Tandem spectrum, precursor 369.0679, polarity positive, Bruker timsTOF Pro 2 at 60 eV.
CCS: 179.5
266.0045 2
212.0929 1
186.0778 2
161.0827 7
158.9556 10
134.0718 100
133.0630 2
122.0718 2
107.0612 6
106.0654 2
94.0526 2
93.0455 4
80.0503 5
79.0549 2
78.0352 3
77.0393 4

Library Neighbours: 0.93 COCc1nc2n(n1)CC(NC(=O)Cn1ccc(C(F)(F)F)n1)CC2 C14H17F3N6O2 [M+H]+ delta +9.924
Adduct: [M+H]+
Formula: C13H17BrN6O2
Precursor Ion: C13H18BrN6O2+
Fragments: 161.0827 C8H9N4+; 158.9556 C4H4BrN2+; 134.0718 C7H8N3+; 107.0612 C6H7N2+; 80.0503 C5H6N+
Groups: amide, methoxy, pyrazole, aryl bromide
Smiles: COCc1nc2n(n1)CC(NC(=O)Cn1cc(Br)cn1)CC2
